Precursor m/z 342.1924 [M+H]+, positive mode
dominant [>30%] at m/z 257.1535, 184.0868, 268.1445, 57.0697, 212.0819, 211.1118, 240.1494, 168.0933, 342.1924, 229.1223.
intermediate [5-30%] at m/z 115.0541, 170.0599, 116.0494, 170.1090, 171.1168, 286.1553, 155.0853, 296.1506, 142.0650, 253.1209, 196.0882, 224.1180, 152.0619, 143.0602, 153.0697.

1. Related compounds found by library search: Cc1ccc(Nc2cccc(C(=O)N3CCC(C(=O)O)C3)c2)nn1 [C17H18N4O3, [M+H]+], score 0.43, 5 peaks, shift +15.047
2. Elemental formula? C18H23N5O2
3. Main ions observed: 257.1535 C17H21O2+; 229.1223 C15H17O2+; 211.1118 C15H15O+; 184.0868 C11H10N3+; 57.0697 C4H9+
4. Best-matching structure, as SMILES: CCOC(=O)C1=C(C)Nc2nnnn2C1c1ccc(C(C)(C)C)cc1
5. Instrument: Orbitrap ID-X, MSn scans merged into one pseudo-MS2
6. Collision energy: stepped or merged NCE 20/30/40/60
